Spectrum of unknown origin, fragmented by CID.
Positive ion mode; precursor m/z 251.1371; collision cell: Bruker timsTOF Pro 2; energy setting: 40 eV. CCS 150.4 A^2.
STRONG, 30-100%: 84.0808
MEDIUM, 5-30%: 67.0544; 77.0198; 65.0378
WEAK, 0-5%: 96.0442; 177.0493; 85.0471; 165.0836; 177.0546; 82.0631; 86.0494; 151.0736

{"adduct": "[M+H-H2O]+", "formula": "C11H19F3N2O2", "smiles": "OC1(C)CC(NC(=O)NC(C(C)C)C(F)(F)F)C1"}
